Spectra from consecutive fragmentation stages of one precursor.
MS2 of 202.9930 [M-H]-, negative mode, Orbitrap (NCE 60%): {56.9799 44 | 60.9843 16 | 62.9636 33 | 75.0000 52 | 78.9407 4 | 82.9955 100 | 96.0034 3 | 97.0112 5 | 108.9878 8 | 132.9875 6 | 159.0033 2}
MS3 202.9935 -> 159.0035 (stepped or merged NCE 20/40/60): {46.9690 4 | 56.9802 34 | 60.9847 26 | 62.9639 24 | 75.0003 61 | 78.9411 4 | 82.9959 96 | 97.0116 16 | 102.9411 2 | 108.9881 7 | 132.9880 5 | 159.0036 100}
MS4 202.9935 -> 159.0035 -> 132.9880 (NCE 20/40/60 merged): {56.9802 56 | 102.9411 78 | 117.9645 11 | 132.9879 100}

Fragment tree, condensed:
C7H8O3PS- -(CO2)-> C6H8OPS- -(C2H2)-> C4H6OPS-
1. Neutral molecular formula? C7H9O3PS
2. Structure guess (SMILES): CP(C)(=O)c1csc(C(=O)O)c1
